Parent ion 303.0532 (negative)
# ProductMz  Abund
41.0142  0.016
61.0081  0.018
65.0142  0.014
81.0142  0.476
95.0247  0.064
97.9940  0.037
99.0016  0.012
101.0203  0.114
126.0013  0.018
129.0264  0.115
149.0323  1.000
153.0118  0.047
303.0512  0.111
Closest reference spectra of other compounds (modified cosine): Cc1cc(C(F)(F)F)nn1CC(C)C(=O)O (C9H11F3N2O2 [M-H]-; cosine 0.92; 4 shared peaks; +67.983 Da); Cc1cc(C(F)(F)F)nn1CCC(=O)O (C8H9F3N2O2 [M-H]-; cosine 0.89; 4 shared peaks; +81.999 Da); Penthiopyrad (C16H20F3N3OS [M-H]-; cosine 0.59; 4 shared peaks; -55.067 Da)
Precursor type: [M-H]-
Elemental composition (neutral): C11H11F3N4OS
Give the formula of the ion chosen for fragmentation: C11H10F3N4OS-
Can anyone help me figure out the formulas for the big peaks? 129.0264 C5H3F2N2-; 97.9940 C3H2N2S-
Enter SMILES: N(C(=O)CCn1nc(C(F)(F)F)cc1C)c1nccs1
Instrument: Orbitrap ID-X, MSn scans merged into one pseudo-MS2
CE: merged NCE 20/30/40/60
